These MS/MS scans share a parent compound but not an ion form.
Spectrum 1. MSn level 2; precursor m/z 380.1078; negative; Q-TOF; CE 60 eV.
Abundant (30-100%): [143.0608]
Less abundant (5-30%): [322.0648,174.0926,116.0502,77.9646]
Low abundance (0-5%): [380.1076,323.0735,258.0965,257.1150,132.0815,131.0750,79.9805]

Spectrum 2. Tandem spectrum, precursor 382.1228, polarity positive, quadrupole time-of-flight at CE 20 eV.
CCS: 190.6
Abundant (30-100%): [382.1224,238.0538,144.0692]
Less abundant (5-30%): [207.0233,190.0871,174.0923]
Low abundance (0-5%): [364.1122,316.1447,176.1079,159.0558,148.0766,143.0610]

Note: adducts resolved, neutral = 381.1151 from 380.1078 as [M-H]-; 381.1155 from 382.1228 as [M+H]+.
formula: C20H19N3O3S
fragments: from the [M-H]- precursor, 322.0648 C17H12N3O2S-, 174.0926 C11H12NO-, 143.0608 C9H7N2-, 116.0502 C8H6N-, 77.9646 NO2S-
smiles: CC(=O)N1c2ccc(S(=O)(=O)Nc3cccc4cccnc34)cc2CC1C
